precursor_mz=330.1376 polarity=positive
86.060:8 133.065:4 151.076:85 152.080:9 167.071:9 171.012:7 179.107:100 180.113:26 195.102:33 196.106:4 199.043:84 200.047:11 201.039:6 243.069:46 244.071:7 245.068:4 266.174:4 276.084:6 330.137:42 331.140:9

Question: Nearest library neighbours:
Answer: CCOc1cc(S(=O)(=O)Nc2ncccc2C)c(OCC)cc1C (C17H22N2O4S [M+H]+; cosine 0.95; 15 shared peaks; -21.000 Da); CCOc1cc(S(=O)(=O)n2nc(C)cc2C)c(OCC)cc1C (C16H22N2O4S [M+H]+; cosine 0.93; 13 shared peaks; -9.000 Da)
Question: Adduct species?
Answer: [M+H]+
Question: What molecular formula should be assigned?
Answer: C15H23NO5S
Question: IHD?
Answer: 5
Question: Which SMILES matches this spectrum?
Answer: CCOc1cc(S(=O)(=O)N2CCOCC2)c(OCC)cc1C
Question: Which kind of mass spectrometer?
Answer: Bruker timsTOF Pro 2
Question: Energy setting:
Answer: 20 eV
Question: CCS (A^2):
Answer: 173.0
